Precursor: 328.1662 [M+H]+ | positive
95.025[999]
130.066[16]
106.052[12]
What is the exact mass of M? 327.1583. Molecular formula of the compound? C18H21N3O3. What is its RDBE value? 10. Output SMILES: CC(C)(C)n1cc(C(=O)N2Cc3ccccc3CC2C(=O)O)cn1. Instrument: Bruker timsTOF Pro 2. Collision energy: 60 eV. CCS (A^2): 180.9.
